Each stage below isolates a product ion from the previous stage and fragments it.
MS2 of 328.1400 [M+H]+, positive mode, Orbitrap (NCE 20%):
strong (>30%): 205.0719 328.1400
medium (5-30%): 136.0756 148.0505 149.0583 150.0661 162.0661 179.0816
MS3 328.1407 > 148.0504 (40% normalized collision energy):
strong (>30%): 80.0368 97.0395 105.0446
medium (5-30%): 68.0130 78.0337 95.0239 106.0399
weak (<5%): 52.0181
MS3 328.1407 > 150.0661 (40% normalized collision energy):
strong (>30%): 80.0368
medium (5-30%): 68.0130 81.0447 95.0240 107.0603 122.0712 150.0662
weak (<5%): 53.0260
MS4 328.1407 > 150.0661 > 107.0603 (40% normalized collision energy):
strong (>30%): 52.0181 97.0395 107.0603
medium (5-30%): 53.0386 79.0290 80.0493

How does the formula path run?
C16H18N5O3+ -(C9H12N2O2)-> C7H6N3O+
C16H18N5O3+ -(C9H10N2O2)-> C7H8N3O+ -(CHNO)-> C6H7N2+
Formula: C16H17N5O3
Smiles: CC1(c2cnccn2)NC(=O)N(Cc2noc3c2CCCC3)C1=O
